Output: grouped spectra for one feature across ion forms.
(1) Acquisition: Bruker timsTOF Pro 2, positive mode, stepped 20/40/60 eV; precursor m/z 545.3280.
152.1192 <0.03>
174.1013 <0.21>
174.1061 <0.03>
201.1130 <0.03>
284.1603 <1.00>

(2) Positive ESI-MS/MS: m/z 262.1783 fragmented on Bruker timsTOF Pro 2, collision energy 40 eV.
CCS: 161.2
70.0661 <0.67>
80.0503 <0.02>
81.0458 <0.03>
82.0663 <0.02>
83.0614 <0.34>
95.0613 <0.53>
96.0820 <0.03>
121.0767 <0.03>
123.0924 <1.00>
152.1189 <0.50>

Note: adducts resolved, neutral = 261.1694 from 545.3280 as [2M+Na]+; 261.1710 from 262.1783 as [M+H]+.
Write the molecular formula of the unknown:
C12H19N7
Which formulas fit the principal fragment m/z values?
from the [M+H]+ precursor, 152.1189 C8H14N3+; 123.0924 C7H11N2+; 95.0613 C5H7N2+; 83.0614 C4H7N2+; 70.0661 C4H8N+
Deduced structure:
Cc1cnn(CC(C)NCc2nnnn2C2CC2)c1
Give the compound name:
[(1-cyclopropyl-1H-1,2,3,4-tetrazol-5-yl)methyl][1-(4-methyl-1H-pyrazol-1-yl)propan-2-yl]amine
